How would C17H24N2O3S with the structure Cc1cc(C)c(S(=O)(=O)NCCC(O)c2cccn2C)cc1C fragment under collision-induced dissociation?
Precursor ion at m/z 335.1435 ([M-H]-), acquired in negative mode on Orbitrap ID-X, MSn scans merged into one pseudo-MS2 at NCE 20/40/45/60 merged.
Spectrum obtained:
mass;Height
198.0590;1.00
335.1427;0.30
78.9733;0.28
79.9811;0.16
61.9705;0.10
63.9623;0.06
183.0479;0.04
77.9654;0.03
134.0973;0.02
